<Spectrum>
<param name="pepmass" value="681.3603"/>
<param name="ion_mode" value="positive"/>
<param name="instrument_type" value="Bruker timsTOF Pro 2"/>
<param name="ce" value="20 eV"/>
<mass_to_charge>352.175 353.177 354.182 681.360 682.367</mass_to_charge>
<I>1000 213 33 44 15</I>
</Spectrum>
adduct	[2M+Na]+
formula	C17H23N5O2
fragments	352.175 C17H23N5NaO2+
